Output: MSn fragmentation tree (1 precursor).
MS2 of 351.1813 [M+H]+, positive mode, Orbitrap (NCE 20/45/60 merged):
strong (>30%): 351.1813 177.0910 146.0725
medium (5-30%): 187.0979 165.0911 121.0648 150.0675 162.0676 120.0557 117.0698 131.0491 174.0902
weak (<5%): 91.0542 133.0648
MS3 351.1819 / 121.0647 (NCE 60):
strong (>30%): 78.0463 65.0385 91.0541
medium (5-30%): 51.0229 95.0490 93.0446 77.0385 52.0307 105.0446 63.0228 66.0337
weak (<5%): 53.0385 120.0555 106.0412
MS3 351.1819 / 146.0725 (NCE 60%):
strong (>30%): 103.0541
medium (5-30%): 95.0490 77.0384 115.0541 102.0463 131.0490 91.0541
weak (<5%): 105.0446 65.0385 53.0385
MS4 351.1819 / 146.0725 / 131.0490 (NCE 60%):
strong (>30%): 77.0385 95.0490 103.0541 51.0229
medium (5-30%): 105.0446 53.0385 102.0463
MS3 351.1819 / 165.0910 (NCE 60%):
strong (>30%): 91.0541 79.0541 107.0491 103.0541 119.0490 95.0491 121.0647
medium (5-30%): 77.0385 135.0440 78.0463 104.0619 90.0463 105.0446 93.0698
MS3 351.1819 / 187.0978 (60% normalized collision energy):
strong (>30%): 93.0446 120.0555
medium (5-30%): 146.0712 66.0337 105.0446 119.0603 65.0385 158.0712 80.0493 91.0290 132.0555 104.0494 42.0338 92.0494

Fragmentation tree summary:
C20H23N4O2+, minus C12H14N4O gives C8H9O+
C20H23N4O2+, minus C10H13N4O gives C10H10O+, minus CH3 gives C9H7O+
C20H23N4O2+, minus C10H10N4 gives C10H13O2+
C20H23N4O2+, minus C10H12O2 gives C10H11N4+
Determine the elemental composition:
C20H22N4O2
Predicted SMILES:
c1c2c(cc(OC)c1OC)CN(c1nccn3nc(C4CC4)cc13)CC2
